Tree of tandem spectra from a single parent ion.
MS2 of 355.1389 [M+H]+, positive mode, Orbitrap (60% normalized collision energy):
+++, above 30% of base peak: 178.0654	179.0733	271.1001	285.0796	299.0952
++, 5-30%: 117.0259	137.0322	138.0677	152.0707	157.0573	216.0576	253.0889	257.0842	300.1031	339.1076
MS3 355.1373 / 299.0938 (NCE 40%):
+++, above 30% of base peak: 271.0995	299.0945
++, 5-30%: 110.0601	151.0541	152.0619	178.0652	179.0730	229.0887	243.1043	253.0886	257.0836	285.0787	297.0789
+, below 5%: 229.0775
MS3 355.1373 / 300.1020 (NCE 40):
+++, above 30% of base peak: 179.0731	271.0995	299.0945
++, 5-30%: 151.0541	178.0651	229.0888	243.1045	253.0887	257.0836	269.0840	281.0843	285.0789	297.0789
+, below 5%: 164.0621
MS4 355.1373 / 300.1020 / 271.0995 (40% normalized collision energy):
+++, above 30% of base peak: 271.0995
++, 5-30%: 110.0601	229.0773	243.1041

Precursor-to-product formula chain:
C16H18F3N4O2+, minus CH6F2 gives C15H12FN4O2+
C16H18F3N4O2+, minus CH5F2 gives C15H13FN4O2+, minus CHO gives C14H12FN4O+
Which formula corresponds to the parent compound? C16H17F3N4O2. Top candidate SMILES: COc1ccc(Nc2ncc(C(F)(F)F)c(NC3CC3)n2)cc1OC.
